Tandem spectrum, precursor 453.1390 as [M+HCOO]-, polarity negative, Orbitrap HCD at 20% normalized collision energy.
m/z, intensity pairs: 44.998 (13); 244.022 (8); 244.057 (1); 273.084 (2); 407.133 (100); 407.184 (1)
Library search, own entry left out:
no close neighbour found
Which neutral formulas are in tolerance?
C19H19F3N4O3 (-0.3 ppm), C16H28F4O3S2 (-2.0 ppm), C13H20F3N8O2P (+2.2 ppm), C19H22ClF5N2 (+4.0 ppm), C13H30ClN2O8P (-5.0 ppm); 89 CHNOPSFCl formulas within 5 ppm
Assigned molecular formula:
C19H19F3N4O3
Fragment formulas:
407.133 C19H18F3N4O3-
What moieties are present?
amide, benzene ring, pyridine, piperazine, trifluoromethyl
So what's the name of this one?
N-{2-OXO-2-[4-(PYRIDIN-2-YL)PIPERAZIN-1-YL]ETHYL}-4-(TRIFLUOROMETHOXY)BENZAMIDE
In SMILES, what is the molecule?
c1ccc(N2CCN(C(=O)CNC(=O)c3ccc(OC(F)(F)F)cc3)CC2)nc1
